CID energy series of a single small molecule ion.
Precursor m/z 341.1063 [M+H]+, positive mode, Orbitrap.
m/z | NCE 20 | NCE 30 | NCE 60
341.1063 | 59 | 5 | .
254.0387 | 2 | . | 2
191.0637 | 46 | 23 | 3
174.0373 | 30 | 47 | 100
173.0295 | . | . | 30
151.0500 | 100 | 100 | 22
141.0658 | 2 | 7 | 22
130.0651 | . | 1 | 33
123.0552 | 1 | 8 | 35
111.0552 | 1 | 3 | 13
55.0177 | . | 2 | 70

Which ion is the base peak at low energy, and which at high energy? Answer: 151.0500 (C7H7N2O2+) and 174.0373 (C10H8NS+), respectively.
Label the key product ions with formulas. 191.0637 C10H11N2S+; 174.0373 C10H8NS+; 173.0295 C10H7NS+; 151.0500 C7H7N2O2+; 123.0552 C6H7N2O+; 111.0552 C5H7N2O+; 55.0177 C3H3O+
Write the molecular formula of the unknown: C17H16N4O2S
Proposed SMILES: Cc1cc(=O)n(CC(=O)NCc2cccnc2-c2cccs2)cn1
